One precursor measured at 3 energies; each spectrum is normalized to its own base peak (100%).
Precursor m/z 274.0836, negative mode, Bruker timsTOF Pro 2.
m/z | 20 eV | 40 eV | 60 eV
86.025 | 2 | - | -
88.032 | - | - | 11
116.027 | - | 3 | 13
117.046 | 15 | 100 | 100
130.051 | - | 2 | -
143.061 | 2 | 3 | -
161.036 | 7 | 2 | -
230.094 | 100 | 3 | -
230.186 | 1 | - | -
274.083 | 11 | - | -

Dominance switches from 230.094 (C12H12N3O2-) to 117.046 (C7H5N2-) across the collision energy range.
Question: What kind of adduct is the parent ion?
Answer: [M-H]-
Question: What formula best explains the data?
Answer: C13H13N3O4
Question: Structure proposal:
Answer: c12ccccc1[nH]nc2C(=O)N1CCOCC1C(=O)O
